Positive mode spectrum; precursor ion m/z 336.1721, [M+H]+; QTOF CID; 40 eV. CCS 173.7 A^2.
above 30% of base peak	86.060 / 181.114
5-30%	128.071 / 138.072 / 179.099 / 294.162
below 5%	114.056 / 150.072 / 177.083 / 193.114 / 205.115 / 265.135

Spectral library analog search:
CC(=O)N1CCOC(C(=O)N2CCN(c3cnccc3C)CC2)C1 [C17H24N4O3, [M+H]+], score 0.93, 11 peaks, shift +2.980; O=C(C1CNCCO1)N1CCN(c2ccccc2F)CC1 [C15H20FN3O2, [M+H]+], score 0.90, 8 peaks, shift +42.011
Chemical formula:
C17H22FN3O3
Note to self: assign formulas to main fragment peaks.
294.162 C15H21FN3O2+; 181.114 C10H14FN2+; 138.072 C8H9FN+; 128.071 C6H10NO2+; 86.060 C4H8NO+
Neutral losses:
C2H2O (ketene) to 294.162
Functional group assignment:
amide; aniline nitrogen; benzene ring; piperazine; morpholine; aryl fluoride
Can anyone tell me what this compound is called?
1-{2-[4-(3-fluorophenyl)piperazine-1-carbonyl]morpholin-4-yl}ethan-1-one
Write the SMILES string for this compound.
CC(=O)N1CCOC(C(=O)N2CCN(c3cccc(F)c3)CC2)C1
